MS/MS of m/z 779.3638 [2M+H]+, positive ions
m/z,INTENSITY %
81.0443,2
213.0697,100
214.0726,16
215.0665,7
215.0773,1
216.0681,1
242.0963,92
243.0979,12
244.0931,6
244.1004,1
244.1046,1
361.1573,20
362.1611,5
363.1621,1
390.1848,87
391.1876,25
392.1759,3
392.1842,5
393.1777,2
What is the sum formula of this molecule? C20H27N3O3S
Deduced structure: CC1(n2cc(CNCC3CCOC3c3ccccc3)cn2)CCS(=O)(=O)C1
Instrument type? Bruker timsTOF Pro 2
Collision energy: 40 eV
CCS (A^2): 263.6
